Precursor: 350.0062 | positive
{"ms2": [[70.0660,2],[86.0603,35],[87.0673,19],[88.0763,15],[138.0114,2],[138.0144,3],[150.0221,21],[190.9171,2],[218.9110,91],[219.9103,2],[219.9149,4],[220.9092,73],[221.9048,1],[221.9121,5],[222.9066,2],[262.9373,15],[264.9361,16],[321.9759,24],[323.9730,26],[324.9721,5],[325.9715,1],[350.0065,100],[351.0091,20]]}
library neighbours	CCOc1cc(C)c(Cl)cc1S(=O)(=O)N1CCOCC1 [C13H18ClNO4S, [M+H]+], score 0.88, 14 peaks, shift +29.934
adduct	[M+H]+
neutral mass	348.9983
formula	C12H16BrNO4S
fragments	321.9759 C10H13BrNO4S+, 218.9110 C6H4BrO2S+, 150.0221 C4H8NO3S+, 87.0673 C4H9NO+, 86.0603 C4H8NO+
smiles	C1CN(S(=O)(=O)c2cc(Br)ccc2OCC)CCO1
instrument	Bruker timsTOF Pro 2
collision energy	20 eV
ccs	162.4
